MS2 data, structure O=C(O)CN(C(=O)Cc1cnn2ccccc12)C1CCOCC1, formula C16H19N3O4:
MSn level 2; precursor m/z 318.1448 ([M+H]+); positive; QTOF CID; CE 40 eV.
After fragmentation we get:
mass/charge:
104.049,105.057,131.061,133.076,152.015,152.019,159.056,177.067
RA:
112,22,999,78,42,40,61,170
Collision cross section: 176.6
